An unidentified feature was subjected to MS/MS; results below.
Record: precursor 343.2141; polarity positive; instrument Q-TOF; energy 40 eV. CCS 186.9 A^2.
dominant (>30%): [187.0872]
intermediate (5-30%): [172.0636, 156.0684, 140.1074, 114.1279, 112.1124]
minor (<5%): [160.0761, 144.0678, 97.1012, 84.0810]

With [M+H]+ as the ion type, we get M = 343.2141 - 1.0073 = 342.2068.
My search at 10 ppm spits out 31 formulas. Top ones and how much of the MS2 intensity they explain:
C11H28ClFN8O +2.8 ppm, 77%
C10H28FN8O2P +3.3 ppm, 86%
C19H26N4O2 +3.6 ppm, 98%
C9H24F2N10O2 +4.8 ppm, 88%
C14H27ClN8 +6.1 ppm, 84%
Best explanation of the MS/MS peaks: C19H26N4O2 (+3.6 ppm, RDBE 9).
What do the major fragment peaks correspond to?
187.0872 C11H11N2O+, loss of C8H16N2O
172.0636 C10H8N2O+, loss of C9H19N2O
156.0684 C10H8N2+, loss of C9H19N2O2
144.0678 C9H8N2+, loss of C10H19N2O2
140.1074 C8H14NO+, loss of C11H13N3O
114.1279 C7H16N+, loss of C12H11N3O2
112.1124 C7H14N+, loss of C12H13N3O2
Pretty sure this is COc1ccc(-n2ccc(CNC(=O)N3CCCCCCC3)n2)cc1 - formula checks out as C19H26N4O2.
